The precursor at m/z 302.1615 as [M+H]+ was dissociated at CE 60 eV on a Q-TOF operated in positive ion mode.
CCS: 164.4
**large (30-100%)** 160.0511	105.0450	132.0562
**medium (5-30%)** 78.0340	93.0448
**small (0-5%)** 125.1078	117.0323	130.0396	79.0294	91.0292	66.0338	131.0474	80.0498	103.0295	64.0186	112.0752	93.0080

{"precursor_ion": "C15H20N5O2+", "formula": "C15H19N5O2", "rdbe": "9", "groups": "amide; lactam; pyrazole; pyrimidine", "smiles": "Cc1ccn2ncc(C(=O)N(C)CCN3CCCC3=O)c2n1"}
